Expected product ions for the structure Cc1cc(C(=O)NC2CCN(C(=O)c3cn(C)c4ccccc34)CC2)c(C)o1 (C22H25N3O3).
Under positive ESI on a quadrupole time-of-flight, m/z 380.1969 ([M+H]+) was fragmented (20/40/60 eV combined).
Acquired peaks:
158.0609 (int. 999) (C10H8NO+)
130.0661 (int. 86) (C9H8N+)
103.0553 (int. 26)
